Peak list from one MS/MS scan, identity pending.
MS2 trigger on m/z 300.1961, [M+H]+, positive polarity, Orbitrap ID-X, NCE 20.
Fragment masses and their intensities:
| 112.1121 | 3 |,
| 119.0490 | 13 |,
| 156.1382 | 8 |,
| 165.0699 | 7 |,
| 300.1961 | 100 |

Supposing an [M+H]+ ion, M works out to 300.1961 - 1.0073 = 299.1888 Da.
8 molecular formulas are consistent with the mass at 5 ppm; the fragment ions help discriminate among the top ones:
C10H27FN5O2P +0.6 ppm, 58%
C19H25NO2 +1.0 ppm, 78%
C9H23F2N7O2 +2.3 ppm, 36%
C16H26FNO3 -2.8 ppm, 36%
Formula C19H25NO2 matches the most product ion signal (+1.0 ppm, 8 rings plus double bonds).
Explaining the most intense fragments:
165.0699 C13H9+, loss of C6H17NO2
156.1382 C9H18NO+, loss of C10H8O
Fragments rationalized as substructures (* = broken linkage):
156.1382 *CC(O)CN1CCC(C)CC1
All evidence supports C19H25NO2 with the connectivity CC1CCN(CC(O)COc2ccc3ccccc3c2)CC1.
